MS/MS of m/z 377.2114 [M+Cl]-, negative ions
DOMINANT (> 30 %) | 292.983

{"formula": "C20H30N4O", "precursor_ion": "C20H30ClN4O-", "instrument": "Orbitrap ID-X", "collision_energy": "20% (normalized)"}
